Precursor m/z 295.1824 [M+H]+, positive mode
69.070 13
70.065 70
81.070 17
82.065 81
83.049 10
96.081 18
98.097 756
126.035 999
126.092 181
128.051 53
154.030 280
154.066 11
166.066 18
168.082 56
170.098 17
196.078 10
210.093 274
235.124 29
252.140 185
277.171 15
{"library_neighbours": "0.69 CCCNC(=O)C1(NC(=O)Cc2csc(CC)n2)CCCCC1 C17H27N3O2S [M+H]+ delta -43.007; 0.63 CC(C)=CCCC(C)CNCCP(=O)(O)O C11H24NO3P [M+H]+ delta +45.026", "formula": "C16H23FN2O2", "precursor_ion": "C16H24FN2O2+", "groups": "amide, secondary amine, benzene ring, piperidine, aryl fluoride", "smiles": "CC(C)Oc1ccc(NC(=O)C2CCCNC2C)c(F)c1", "name": "(2R,3R)-N-[2-fluoro-4-(propan-2-yloxy)phenyl]-2-methylpiperidine-3-carboxamide", "instrument": "Bruker timsTOF Pro 2", "collision_energy": "40 eV", "ccs": "178.8"}
